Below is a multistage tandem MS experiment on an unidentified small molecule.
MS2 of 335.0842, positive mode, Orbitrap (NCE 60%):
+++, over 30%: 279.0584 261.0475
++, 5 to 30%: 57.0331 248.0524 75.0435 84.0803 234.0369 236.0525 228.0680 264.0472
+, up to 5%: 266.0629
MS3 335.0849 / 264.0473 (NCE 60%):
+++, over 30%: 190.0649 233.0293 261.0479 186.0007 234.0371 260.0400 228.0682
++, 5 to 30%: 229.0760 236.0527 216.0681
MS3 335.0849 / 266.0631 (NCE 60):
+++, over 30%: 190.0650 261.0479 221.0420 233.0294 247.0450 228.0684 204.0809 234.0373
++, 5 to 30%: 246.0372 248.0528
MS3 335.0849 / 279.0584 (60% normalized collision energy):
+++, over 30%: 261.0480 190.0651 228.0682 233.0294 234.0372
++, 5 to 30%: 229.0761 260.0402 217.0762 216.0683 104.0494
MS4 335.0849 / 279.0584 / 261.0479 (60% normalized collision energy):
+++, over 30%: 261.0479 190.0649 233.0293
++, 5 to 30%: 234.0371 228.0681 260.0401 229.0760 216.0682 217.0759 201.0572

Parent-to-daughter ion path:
C19H15N2O2S+, minus C3H5NO gives C16H10NOS+
C19H15N2O2S+, minus C3H3NO gives C16H12NOS+
C19H15N2O2S+, minus C3H4O gives C16H11N2OS+, minus H2O gives C16H9N2S+
What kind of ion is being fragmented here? [M+H]+
What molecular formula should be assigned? C19H14N2O2S
Annotation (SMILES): CC(=O)COc1nc(-c2ccccc2)cc(-c2cccs2)c1C#N
What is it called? 2-(2-oxopropoxy)-6-phenyl-4-(2-thienyl)nicotinonitrile
